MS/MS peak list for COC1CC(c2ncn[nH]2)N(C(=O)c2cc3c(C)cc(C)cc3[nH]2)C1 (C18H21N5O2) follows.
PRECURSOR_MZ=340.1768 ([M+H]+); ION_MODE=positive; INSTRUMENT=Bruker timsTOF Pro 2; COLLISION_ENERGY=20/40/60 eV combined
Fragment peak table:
> 30 %: [117.0707, 169.1091, 172.0766]
5–30 %: [96.0560, 120.0566, 144.0816, 195.0884, 340.1772]
≤ 5 %: [70.0407, 100.0397, 100.0764, 115.0549, 137.0828, 146.0972]
CCS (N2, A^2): 185.0
